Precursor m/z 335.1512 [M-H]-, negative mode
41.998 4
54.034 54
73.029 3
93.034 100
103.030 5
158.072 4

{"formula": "C19H20N4O2", "fragments": "158.072 C9H8N3-; 93.034 C6H5O-; 54.034 C3H4N-", "rdbe": "12", "smiles": "CC(Oc1ccccc1)C(=O)NCc1cc(-c2ccncc2)nn1C", "instrument": "Orbitrap ID-X", "collision_energy": "NCE 60%"}
